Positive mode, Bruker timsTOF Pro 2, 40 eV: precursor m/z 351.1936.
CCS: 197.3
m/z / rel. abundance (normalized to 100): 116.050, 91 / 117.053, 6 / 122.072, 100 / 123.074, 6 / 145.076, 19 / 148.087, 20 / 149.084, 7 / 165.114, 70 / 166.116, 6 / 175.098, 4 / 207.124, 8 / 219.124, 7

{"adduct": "[M+H]+", "formula": "C19H22N6O", "smiles": "N#Cc1ccc(CNCCC(=O)N2CCN(c3ncccn3)CC2)cc1"}
